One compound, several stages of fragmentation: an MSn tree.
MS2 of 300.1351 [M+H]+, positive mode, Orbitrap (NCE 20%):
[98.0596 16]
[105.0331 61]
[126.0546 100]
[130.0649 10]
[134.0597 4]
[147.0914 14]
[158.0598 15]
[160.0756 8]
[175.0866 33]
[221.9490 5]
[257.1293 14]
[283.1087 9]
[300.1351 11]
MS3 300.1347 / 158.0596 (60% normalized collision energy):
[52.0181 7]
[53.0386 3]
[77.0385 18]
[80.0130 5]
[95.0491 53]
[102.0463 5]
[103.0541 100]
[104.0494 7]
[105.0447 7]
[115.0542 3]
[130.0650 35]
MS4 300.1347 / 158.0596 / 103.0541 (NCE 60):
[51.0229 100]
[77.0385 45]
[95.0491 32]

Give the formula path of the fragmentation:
C16H18N3O3+, minus C6H10N2O2 gives C10H8NO+, minus C2HNO gives C8H7+
What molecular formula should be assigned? C16H17N3O3
What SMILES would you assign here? Cc1noc(-c2ccccc2)c1NC(=O)C1CCNC(=O)C1
